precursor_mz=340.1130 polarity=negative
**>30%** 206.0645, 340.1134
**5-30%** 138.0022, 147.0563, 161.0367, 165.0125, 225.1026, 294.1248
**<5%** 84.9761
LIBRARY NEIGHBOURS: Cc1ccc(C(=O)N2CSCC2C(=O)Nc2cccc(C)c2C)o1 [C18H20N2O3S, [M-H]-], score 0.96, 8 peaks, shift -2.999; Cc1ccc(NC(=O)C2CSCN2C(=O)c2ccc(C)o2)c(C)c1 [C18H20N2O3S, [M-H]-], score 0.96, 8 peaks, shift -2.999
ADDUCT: [M-H]-
FORMULA: C18H19N3O2S
SMILES: Cc1ccc(NC(=O)C2CSCN2C(=O)c2cccnc2)c(C)c1
INSTRUMENT: Bruker timsTOF Pro 2
COLLISION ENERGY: 20 eV
CCS: 181.9
